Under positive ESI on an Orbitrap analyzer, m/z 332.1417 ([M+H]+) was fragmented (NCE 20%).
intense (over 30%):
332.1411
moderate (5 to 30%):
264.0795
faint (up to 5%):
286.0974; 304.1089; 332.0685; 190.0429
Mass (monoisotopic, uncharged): 331.1354
Assigned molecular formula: C17H21N3O2S
Candidate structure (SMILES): CCOC(=O)C1CCc2sc3ncnc(NC4CCCC4)c3c21
